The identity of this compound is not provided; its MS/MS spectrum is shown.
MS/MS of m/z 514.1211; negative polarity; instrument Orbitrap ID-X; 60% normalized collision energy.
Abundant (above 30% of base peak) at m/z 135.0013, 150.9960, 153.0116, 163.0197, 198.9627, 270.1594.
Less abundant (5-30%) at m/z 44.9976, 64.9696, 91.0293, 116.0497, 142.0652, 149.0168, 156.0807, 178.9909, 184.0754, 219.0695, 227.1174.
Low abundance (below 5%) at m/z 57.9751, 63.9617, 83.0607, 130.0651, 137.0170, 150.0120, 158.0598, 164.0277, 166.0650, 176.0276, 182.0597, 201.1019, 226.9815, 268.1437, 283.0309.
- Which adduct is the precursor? [M+HCOO]-
- Neutral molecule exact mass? 469.1242
- Parent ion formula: C23H24N5O5S2-
- Fragment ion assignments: 135.0013 C6H3N2S-; 91.0293 C5H3N2-; 64.9696 HO2S-
- Propose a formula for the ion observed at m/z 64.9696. HO2S-
- Which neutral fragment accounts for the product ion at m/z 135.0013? C17H21N3O5S
- Based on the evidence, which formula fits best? C22H23N5O3S2
- Rings/DBs: 14
- Functional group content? amide; sulfonamide; benzene ring; indole; piperazine
- Suggested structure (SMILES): O=C(CCCc1c[nH]c2ccccc12)N1CCN(S(=O)(=O)c2cccc3nsnc23)CC1
